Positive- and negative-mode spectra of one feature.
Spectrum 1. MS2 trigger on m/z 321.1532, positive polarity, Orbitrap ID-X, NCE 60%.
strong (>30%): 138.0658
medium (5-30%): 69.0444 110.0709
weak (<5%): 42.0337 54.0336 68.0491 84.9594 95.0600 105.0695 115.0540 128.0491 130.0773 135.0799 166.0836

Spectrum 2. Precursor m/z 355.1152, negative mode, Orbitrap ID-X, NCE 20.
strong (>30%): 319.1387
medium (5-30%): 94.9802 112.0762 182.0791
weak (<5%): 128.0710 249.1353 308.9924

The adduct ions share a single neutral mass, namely 320.1459 from 321.1532 as [M+H]+; 320.1458 from 355.1152 as [M+Cl]-.
Question: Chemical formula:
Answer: C13H19F3N4O2
Question: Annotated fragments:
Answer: from the [M+Cl]- precursor, 319.1387 C13H18F3N4O2-, 249.1353 C12H17N4O2-, 112.0762 C6H10NO-
Question: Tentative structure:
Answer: Cc1cc(NC(=O)N2CCCC(O)(C(F)(F)F)CC2)n(C)n1
